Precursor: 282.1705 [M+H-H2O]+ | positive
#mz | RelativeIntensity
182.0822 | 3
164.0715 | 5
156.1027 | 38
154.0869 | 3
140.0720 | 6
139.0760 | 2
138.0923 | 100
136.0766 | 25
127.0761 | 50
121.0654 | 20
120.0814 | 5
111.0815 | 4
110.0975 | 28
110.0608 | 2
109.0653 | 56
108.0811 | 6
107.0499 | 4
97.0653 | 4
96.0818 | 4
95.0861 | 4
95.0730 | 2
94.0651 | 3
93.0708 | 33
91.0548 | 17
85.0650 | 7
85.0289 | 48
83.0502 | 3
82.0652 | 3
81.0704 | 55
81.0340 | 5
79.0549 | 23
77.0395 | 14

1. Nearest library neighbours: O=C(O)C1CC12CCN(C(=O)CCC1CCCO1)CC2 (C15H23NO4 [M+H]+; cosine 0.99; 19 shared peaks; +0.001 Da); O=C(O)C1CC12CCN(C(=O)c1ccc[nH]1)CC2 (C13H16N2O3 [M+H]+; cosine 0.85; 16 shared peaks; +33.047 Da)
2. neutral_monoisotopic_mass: 299.1733
3. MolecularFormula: C15H25NO5
4. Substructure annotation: carboxylic acid; amide; methoxy; pyrrolidine
5. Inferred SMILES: COCC1(C(=O)O)CCN(C(=O)CCC2CCC(C)O2)C1
6. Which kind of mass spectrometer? Bruker timsTOF Pro 2
7. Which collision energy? 40 eV
8. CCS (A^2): 167.7
